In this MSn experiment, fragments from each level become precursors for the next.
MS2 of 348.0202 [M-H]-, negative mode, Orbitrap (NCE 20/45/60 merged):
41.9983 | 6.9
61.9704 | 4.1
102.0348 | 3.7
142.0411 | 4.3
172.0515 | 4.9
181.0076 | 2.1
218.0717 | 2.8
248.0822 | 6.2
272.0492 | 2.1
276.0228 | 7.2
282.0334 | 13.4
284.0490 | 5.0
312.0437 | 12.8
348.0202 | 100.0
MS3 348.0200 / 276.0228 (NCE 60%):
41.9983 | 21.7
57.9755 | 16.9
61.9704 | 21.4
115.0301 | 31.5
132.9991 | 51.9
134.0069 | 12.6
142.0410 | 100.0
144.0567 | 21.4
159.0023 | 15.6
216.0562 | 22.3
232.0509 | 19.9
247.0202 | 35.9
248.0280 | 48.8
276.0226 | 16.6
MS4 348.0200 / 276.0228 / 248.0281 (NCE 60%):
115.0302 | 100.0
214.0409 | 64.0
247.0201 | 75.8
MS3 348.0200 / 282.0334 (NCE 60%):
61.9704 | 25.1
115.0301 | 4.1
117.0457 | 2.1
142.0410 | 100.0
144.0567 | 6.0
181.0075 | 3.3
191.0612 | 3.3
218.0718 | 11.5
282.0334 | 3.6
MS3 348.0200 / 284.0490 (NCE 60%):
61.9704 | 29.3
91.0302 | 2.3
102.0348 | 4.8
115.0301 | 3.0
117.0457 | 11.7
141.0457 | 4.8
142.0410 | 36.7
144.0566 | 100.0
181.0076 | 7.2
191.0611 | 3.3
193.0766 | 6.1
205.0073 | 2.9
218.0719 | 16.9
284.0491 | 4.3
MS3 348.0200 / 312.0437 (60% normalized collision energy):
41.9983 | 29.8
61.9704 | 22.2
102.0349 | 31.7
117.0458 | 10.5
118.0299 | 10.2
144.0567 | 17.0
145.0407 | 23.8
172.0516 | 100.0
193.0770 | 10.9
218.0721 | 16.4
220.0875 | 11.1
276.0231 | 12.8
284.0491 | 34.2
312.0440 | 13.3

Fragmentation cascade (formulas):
C15H11ClN3O3S-, minus ClH5O2 gives C15H6N3OS-, minus CO gives C14H6N3S-
C15H11ClN3O3S-, minus CH3ClO gives C14H8N3O2S-
C15H11ClN3O3S-, minus CHClO gives C14H10N3O2S-
C15H11ClN3O3S-, minus ClH gives C15H10N3O3S-
- Proposed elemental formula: C15H12ClN3O3S
- Elucidated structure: O=C(CCl)Nc1cccc(NC2=NS(=O)(=O)c3ccccc32)c1
